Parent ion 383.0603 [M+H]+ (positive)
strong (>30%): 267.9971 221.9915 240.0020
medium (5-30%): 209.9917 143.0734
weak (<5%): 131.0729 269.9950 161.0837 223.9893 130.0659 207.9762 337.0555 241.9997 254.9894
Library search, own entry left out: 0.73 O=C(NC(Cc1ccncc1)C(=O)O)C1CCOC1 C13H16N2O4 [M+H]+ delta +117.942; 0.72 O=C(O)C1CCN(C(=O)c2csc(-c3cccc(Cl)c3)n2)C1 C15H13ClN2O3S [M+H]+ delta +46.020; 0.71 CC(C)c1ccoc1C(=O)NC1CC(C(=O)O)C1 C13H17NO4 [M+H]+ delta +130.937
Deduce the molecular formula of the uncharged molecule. C16H19BrN2O4
Compound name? 6-bromo-1-[2-(morpholin-4-yl)-2-oxoethyl]-1,2,3,4-tetrahydroquinoline-4-carboxylic acid
Give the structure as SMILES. O=C(O)C1CCN(CC(=O)N2CCOCC2)c2ccc(Br)cc21
Instrument: Bruker timsTOF Pro 2
Which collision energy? 40 eV
Collision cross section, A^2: 182.6
